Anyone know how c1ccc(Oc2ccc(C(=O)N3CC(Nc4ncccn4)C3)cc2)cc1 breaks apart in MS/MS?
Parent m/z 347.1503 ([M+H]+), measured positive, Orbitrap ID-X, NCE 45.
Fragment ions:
high	134.0712 [C7H8N3+] 197.0595 [C13H9O2+]
mid	108.0556 [C5H6N3+] 141.0698 [C11H9+]
low	96.0556 [C4H6N3+] 97.0396 [C4H5N2O+] 106.0400 [C5H4N3+] 152.0818
